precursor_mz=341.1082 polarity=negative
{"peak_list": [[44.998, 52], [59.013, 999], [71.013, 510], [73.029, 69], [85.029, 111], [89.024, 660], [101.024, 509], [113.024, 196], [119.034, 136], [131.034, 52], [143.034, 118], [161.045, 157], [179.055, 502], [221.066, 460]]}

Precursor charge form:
[M-H]-
Formula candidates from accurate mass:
C12H21F2N2O5P (-0.4 ppm), C9H20ClFN8OS (+0.4 ppm), C12H22O11 (-2.1 ppm), C12H19ClN8S (+3.8 ppm); 34 CHNOPSFCl formulas within 5 ppm
Formula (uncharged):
C12H22O11
Identify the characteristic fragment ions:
113.024 = hexuronic-acid or hexose ring fragment, 59.013 = acetate or sugar cross-ring ion
Structure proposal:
OCC1OC(OCC2OC(O)C(O)C(O)C2O)C(O)C(O)C1O
Compound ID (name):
melibiose
Instrument:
Orbitrap ID-X
CE:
NCE 20/30/60 merged
